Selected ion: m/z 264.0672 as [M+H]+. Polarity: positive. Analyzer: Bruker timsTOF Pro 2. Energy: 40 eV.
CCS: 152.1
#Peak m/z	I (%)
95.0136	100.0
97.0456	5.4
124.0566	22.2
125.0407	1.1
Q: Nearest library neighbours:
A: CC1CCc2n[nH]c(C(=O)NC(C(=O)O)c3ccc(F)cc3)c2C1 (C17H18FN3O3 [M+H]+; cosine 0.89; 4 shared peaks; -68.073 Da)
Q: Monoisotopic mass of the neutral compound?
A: 263.0594
Q: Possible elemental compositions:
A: C13H10FNO4 (+2.0 ppm), C10H11F2NO5 (-2.3 ppm), C11H12F3NOS (+2.9 ppm), C11H10ClN5O (+9.6 ppm); 28 CHNOPSFCl formulas within 10 ppm
Q: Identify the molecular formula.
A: C13H10FNO4
Q: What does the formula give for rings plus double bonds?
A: 9
Q: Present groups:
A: carboxylic acid; amide; benzene ring; furan; aryl fluoride
Q: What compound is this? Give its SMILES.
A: O=C(NC(C(=O)O)c1ccccc1F)c1ccoc1
